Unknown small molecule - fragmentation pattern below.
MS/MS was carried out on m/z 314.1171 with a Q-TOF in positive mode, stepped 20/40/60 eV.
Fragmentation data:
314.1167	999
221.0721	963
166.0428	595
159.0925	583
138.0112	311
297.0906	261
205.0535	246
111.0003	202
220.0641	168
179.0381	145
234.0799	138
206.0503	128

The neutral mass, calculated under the [M+H]+ assumption, is 314.1171 - 1.0073 = 313.1098 Da.
Of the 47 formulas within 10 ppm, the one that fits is C16H16ClN5 (+1.3 ppm, RDBE 11).
Reading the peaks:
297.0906 C16H14ClN4+, loss of ammonia (H3N)
221.0721 C11H12ClN3+, loss of C5H5N2
220.0641 C11H11ClN3+, loss of C5H6N2
205.0535 C11H10ClN2+, loss of C5H7N3
111.0003 C6H4Cl+, loss of C10H13N5
Suggested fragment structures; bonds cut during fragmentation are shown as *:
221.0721 *Nc1cnn(-c2ccc(Cl)cc2)c1CC
220.0641 *Nc1cnn(-c2ccc(Cl)cc2)c1CC
205.0535 *c1cnn(-c2ccc(Cl)cc2)c1CC
111.0003 *c1ccc(Cl)cc1
Conclusion: 1-(4-chlorophenyl)-5-ethyl-N-[(pyrimidin-2-yl)methyl]-1H-pyrazol-4-amine, C16H16ClN5, CCc1c(NCc2ncccn2)cnn1-c1ccc(Cl)cc1.
A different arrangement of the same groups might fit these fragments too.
